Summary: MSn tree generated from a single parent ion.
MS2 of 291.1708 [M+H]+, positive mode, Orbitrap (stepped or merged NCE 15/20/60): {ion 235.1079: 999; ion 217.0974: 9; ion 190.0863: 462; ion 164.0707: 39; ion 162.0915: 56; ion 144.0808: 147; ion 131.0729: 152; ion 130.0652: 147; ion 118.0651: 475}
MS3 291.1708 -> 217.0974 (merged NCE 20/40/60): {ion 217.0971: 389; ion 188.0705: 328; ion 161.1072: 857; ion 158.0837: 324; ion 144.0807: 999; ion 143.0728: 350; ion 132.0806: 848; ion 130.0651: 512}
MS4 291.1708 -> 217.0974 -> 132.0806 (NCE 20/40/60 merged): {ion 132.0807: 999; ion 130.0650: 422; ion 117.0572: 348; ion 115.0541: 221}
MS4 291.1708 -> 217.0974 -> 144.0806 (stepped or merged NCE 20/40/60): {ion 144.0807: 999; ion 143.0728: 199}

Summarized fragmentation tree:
C16H23N2O3+ -(C4H10O)-> C12H13N2O2+ -(C3H3NO2)-> C9H10N+
C16H23N2O3+ -(C4H10O)-> C12H13N2O2+ -(C2H3NO2)-> C10H10N+
{"formula": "C16H22N2O3", "smiles": "CC(C)(C)OC(=O)CN1C(=O)C(N)CCc2ccccc21"}
